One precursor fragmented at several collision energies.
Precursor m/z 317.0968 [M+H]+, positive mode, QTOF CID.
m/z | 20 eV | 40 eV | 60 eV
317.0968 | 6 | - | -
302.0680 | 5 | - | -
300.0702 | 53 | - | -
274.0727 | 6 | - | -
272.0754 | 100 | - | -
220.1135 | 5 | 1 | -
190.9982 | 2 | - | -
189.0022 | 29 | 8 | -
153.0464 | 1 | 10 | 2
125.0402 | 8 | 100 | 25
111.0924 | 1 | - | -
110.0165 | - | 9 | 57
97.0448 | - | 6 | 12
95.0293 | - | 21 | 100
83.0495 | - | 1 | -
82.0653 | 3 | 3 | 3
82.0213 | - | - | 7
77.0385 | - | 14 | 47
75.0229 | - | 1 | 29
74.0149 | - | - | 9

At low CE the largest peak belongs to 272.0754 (C12H15FNO3S+); by high CE, 95.0293 (C6H4F+) is largest.
Major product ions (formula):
300.0702 C13H15FNO4S+, 272.0754 C12H15FNO3S+, 189.0022 C7H6FO3S+, 125.0402 C7H6FO+, 110.0165 C6H3FO+, 97.0448 C6H6F+, 95.0293 C6H4F+, 77.0385 C6H5+
Formula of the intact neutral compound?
C13H17FN2O4S
Compound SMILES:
c1cc(F)c(OC)cc1S(=O)(=O)N1CC(C)C(C(N)=O)C1
